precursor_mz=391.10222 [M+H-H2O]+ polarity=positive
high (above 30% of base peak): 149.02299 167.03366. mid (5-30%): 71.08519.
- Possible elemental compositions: C20H19ClF2N2O3 (+0.7 ppm), C13H27ClFN2O5PS (+1.0 ppm), C13H21N4O9P (+2.2 ppm); 105 CHNOPSFCl formulas within 5 ppm
- Give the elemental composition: C20H19ClF2N2O3
- Compound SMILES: O=C(c1ccc(F)cc1)N1CCCN(C(=O)C(O)c2ccc(Cl)cc2F)CC1
- Which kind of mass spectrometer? Orbitrap ID-X
- Collision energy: merged NCE 15/20
